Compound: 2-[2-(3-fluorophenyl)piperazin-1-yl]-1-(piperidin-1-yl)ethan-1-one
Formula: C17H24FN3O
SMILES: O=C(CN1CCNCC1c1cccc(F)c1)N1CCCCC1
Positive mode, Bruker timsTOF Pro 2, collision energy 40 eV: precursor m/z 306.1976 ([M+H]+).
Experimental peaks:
mz,intensity,formula
84.069,19,C4H8N2+
98.097,20,C6H12N+
147.062,20,C10H8F+
150.072,31,C9H9FN+
162.072,16,C10H9FN+
164.088,62,C10H11FN+
176.088,14,C11H11FN+
193.114,100,C11H14FN2+
CCS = 169.7
